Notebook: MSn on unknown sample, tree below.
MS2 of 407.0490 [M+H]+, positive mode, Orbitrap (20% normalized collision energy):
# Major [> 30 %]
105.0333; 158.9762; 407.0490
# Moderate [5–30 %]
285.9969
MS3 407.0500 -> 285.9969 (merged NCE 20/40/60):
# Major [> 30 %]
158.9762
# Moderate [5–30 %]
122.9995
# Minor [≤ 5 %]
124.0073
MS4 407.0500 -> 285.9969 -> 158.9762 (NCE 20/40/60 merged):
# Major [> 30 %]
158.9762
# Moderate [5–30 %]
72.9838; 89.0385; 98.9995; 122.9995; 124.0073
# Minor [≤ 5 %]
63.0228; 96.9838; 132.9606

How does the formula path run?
C18H17Cl2N4OS+ -(C7H7NO)-> C11H10Cl2N3S+ -(C4H5N3S)-> C7H5Cl2+
Formula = C18H16Cl2N4OS
Smiles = Cn1c(CNC(=O)c2ccccc2)nnc1SCc1ccc(Cl)c(Cl)c1
Name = N-({5-[(3,4-dichlorobenzyl)sulfanyl]-4-methyl-4H-1,2,4-triazol-3-yl}methyl)benzamide
